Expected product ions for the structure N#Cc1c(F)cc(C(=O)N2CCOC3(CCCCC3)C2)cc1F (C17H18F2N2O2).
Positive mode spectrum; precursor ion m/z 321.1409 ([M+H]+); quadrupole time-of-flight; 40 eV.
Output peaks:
Big peaks [>30%] at m/z 166.0105 [C8H2F2NO+], 95.0864 [C7H11+].
Mid-size peaks [5-30%] at m/z 210.0380 [C10H6F2NO2+], 209.0529 [C10H7F2N2O+], 93.0708, 138.0156 [C7H2F2N+].
Small peaks [<5%] at m/z 67.0553 [C5H7+], 91.0552.
